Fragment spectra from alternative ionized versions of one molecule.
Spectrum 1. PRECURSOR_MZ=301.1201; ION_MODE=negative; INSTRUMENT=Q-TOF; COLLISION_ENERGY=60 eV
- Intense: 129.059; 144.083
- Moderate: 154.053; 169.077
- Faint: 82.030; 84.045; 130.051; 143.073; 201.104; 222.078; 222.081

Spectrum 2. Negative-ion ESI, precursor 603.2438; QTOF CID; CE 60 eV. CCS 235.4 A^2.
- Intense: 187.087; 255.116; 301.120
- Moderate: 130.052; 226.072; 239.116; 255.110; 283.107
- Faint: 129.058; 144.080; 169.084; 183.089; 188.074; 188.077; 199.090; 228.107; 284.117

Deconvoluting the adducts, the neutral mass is 302.1274 from 301.1201 as [M-H]-, 302.1255 from 603.2438 as [2M-H]-.
Provide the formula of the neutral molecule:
C16H18N2O4
Identify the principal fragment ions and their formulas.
from the [M-H]- precursor, 169.077 C11H9N2-, 144.083 C10H10N-, 130.051 C5H8NO3-, 129.059 C9H7N-
Proposed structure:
CCc1cccc2[nH]c(C(=O)N3CCC(O)(C(=O)O)C3)cc12
